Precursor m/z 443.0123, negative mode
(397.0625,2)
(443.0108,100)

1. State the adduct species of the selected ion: [M-H]-
2. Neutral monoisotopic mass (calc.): 444.0199
3. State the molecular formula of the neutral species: C22H15Cl3N2O2
4. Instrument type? Orbitrap ID-X
5. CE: NCE 20%
